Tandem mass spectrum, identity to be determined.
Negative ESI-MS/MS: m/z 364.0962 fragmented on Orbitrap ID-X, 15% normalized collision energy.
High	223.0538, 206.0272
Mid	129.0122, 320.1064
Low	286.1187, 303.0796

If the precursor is [M-H]-, then M = 364.0962 + 1.0073 = 365.1035 Da.
For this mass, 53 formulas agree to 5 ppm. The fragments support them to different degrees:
C10H20N7O4PS -0.1 ppm, 93%
C11H20ClN7O3S -0.6 ppm, 95%
C14H21F2N3O2S2 -2.3 ppm, 100%
C16H19N3O5S -2.9 ppm, 100%
Fragment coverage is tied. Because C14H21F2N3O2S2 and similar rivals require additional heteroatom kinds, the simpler C16H19N3O5S is chosen (-2.9 ppm; RDBE 9).
Candidate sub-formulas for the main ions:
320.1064 C15H18N3O3S-, loss of carbon dioxide (CO2)
303.0796 C15H15N2O3S-, loss of CH3NO2
286.1187 C15H16N3O3-, loss of CH2O2S
223.0538 C10H11N2O2S-, loss of C6H7NO3
206.0272 C10H8NO2S-, loss of C6H10N2O3
129.0122 C4H5N2OS-, loss of C12H13NO4
Substructures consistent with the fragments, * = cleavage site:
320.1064 *C1N2C(=O)C(NC(=O)C(N)c3ccc(O)cc3)C2SC1(C)C
303.0796 *C(C(=O)NC1C(=O)N2C1SC(C)(C)C2*)c1ccc(O)cc1
NP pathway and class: Amino acids and Peptides; β-lactams
Known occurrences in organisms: Podophyllum peltatum, Arundo donax
What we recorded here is amoxicillin, with formula C16H19N3O5S and SMILES CC1(C)SC2C(NC(=O)C(N)c3ccc(O)cc3)C(=O)N2C1C(=O)O.
Heads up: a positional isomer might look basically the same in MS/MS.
